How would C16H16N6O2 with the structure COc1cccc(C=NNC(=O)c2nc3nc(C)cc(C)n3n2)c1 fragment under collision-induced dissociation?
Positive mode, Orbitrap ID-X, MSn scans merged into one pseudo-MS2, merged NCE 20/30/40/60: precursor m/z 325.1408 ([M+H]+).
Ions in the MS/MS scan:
#mz INTENSITY
149.0820 100
67.0290 30
325.1410 16
125.0708 11
66.0337 9
193.0719 8
107.0602 7
80.0494 4
